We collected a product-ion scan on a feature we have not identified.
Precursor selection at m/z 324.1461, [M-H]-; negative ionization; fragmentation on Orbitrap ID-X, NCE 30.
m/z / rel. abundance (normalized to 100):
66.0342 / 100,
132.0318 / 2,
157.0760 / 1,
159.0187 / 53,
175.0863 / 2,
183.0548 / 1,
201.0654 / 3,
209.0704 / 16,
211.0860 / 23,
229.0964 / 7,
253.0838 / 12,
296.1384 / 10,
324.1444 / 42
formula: C17H19N5O2
smiles: CC(C)n1nnc2ccc(NC(=O)CCn3cccc3)cc2c1=O
